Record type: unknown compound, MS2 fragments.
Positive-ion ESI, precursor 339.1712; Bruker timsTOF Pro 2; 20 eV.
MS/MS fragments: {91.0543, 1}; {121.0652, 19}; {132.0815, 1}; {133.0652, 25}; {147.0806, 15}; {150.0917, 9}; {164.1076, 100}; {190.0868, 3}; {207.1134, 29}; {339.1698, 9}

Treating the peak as [M+H]+ leaves a neutral of 339.1712 - 1.0073 = 338.1639 Da.
45 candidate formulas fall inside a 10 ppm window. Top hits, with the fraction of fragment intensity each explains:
C17H23FN2O4 -0.8 ppm, 100%
C20H22N2O3 +2.6 ppm, 100%
C15H23ClN6O +5.1 ppm, 100%
C14H23N6O2P +5.7 ppm, 100%
Tie-break: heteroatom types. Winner C20H22N2O3 (+2.6 ppm, RDBE 11); runner-up C17H23FN2O4 needs more element kinds.
Here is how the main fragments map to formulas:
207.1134 C11H15N2O2+, loss of C9H8O
164.1076 C10H14NO+, loss of C10H9NO2
150.0917 C9H12NO+, loss of C11H11NO2
147.0806 C10H11O+, loss of C10H12N2O2
133.0652 C9H9O+, loss of C11H14N2O2
121.0652 C8H9O+, loss of C12H14N2O2
Pieces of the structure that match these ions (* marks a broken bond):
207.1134 *NC(=O)NC1CC1c1ccccc1OC
164.1076 *NC1CC1c1ccccc1OC
150.0917 *NC1c2ccccc2CC1O
147.0806 *C1CC1c1ccccc1OC
Formula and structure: C20H22N2O3; COc1ccccc1C1CC1NC(=O)NC1c2ccccc2CC1O
No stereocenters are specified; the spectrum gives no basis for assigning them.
